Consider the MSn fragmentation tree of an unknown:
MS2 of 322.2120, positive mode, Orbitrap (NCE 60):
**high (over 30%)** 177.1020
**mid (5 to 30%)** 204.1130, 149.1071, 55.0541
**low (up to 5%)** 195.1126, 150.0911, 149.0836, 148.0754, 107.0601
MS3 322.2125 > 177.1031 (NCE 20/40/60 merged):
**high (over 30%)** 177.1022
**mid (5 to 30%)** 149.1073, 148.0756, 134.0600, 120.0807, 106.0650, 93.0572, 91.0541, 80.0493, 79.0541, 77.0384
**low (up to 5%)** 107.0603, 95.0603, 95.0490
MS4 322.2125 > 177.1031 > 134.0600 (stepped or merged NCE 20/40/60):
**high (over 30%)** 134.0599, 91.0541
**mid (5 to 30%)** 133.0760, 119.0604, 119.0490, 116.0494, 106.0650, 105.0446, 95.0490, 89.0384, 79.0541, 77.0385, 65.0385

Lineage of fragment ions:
C17H28N3O3+ -(C7H15NO2)-> C10H13N2O+ -(C2H5N)-> C8H8NO+
Which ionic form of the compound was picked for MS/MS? [M+H]+
Deduce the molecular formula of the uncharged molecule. C17H27N3O3
Resolved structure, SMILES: CCC(C)C(CO)NC(=O)Cn1nc2c(cc1=O)CCCCC2
